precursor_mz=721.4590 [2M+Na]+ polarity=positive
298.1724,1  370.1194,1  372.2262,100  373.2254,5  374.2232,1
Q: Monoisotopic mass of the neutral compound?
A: 349.2365
Q: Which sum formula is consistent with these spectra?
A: C19H31N3O3
Q: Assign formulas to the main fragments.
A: 372.2262 C19H31N3NaO3+
Q: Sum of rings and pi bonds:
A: 6
Q: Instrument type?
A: Bruker timsTOF Pro 2
Q: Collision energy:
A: 20 eV
